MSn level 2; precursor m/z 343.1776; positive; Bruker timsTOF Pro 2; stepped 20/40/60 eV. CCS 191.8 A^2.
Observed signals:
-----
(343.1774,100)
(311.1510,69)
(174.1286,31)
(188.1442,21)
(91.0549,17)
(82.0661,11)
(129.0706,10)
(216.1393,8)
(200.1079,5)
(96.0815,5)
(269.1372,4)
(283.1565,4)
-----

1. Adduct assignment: [M+H]+
2. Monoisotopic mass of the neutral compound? 342.1692
3. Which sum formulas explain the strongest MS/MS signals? 311.1510 C17H19N4O2+; 188.1442 C13H18N+; 174.1286 C12H16N+
4. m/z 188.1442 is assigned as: C13H18N+
5. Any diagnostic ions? 91.0549 = benzyl/tropylium
6. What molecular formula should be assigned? C18H22N4O3
7. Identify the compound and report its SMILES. C1CC(Cc2ccccc2)CCN1C(=O)Cn1cnc(C(=O)OC)n1
